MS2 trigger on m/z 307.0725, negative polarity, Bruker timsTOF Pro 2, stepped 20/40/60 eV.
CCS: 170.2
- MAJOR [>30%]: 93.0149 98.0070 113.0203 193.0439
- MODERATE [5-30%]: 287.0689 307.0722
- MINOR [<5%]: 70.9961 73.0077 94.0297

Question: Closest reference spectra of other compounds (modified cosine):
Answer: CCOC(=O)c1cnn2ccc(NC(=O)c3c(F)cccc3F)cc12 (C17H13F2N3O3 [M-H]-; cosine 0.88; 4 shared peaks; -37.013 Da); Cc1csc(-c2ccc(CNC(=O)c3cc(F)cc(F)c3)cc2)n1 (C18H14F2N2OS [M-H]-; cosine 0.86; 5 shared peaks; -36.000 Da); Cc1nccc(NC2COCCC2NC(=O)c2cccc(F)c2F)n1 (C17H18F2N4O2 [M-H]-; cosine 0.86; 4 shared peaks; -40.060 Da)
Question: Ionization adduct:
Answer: [M-H]-
Question: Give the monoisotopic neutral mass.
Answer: 308.0795
Question: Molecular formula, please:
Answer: C15H14F2N2OS
Question: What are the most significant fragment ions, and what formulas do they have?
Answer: 193.0439 C9H9N2OS-; 113.0203 C6H3F2-; 98.0070 C4H4NS-; 93.0149 C6H2F-
Question: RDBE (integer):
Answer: 9
Question: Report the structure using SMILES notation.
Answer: c1cc(F)c(F)c(C(=O)NC(c2nc(C)cs2)C2CC2)c1
Question: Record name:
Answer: N-[cyclopropyl(4-methyl-1,3-thiazol-2-yl)methyl]-2,3-difluorobenzamide
